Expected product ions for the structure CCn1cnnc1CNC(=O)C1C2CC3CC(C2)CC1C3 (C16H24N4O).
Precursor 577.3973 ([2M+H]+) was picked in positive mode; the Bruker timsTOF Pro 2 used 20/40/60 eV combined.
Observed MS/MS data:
{"mz": [98.072, 127.099, 135.117, 289.203],
 "intensity": [2, 40, 8, 100]}
